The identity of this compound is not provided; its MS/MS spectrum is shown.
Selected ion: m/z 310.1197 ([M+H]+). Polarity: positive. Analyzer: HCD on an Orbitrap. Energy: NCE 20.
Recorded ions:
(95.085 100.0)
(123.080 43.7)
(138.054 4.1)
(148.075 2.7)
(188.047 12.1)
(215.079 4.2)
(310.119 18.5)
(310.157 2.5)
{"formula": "C16H20ClNO3", "smiles": "COc1cc(NC(=O)C2CC3CCC2C3)c(OC)cc1Cl", "name": "N-(4-chloro-2,5-dimethoxyphenyl)bicyclo[2.2.1]heptane-2-carboxamide"}
